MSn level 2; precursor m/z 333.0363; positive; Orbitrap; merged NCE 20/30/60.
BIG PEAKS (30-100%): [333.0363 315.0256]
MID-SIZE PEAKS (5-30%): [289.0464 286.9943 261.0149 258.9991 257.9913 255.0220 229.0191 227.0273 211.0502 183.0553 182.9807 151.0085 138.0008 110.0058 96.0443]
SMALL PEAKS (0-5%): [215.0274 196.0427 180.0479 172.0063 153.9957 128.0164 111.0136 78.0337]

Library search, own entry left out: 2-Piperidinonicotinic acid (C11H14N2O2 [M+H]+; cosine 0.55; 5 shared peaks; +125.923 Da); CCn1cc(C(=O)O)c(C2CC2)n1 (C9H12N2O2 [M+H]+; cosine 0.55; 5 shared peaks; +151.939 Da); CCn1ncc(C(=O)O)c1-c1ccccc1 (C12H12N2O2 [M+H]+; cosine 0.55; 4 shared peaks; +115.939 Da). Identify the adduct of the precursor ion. [M+H]+. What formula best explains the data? C15H12N2O3S2. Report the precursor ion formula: C15H13N2O3S2+. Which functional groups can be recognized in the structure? carboxylic acid, benzene ring, pyridine, thiazole. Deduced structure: CCOc1ccc2nc(Sc3ncccc3C(=O)O)sc2c1.
